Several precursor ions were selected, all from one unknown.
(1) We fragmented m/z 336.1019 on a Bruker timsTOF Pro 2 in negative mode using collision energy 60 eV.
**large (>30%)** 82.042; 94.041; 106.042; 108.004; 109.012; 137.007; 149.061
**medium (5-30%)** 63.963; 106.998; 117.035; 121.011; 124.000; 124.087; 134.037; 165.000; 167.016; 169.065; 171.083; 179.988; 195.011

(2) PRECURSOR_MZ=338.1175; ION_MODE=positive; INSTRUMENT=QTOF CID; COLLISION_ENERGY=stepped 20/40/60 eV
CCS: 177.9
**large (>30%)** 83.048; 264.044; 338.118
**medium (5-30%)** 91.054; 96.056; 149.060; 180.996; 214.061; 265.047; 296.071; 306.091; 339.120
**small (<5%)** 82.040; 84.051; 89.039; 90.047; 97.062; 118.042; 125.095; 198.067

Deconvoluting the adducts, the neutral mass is 337.1092 from 336.1019 as [M-H]-; 337.1102 from 338.1175 as [M+H]+.
Anyone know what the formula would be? C15H19N3O4S. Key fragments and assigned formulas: from the [M+H]+ precursor, 296.071 C12H14N3O4S+; 264.044 C11H10N3O3S+; 180.996 C8H5O3S+; 149.060 C9H9O2+; 96.056 C4H6N3+. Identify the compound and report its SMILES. CCCn1nccc1NS(=O)(=O)c1cccc(C(=O)OC)c1C.
